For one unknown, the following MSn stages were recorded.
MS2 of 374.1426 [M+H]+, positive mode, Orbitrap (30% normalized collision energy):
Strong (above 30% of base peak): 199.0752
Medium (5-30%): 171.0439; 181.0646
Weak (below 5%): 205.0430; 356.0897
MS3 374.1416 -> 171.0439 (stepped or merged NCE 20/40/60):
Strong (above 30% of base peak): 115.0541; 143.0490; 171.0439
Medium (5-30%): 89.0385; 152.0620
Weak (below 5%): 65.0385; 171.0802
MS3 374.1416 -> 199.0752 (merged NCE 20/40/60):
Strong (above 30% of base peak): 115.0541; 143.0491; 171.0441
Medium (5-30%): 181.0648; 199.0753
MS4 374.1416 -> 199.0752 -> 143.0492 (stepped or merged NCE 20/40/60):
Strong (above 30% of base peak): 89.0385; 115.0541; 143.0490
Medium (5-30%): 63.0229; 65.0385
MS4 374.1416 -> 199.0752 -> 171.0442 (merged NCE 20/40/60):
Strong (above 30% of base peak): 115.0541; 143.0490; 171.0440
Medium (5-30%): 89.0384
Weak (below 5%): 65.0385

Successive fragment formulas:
C20H24NO4S+ -(C9H17NO2S)-> C11H7O2+
C20H24NO4S+ -(C7H13NO2S)-> C13H11O2+ -(C3H4O)-> C10H7O+
C20H24NO4S+ -(C7H13NO2S)-> C13H11O2+ -(C2H4)-> C11H7O2+
{"formula": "C20H23NO4S", "smiles": "c1ccc2ccc(OCC)c(C(=O)N3CCC(SCC(=O)OC)C3)c2c1"}
